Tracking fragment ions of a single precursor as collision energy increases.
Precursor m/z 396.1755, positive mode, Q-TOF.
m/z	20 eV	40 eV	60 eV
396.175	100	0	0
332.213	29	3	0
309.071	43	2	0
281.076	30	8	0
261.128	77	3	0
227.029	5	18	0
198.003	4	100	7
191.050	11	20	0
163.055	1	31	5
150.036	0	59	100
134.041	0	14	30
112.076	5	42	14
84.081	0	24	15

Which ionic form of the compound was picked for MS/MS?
[M+H]+
Formula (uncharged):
C19H26FN3O3S
SMILES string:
CC(C)C(C)NC(=O)C1CCN(S(=O)(=O)c2c[nH]c3cccc(F)c23)CC1
Molecule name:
1-[(4-fluoro-1H-indol-3-yl)sulfonyl]-N-(3-methylbutan-2-yl)piperidine-4-carboxamide
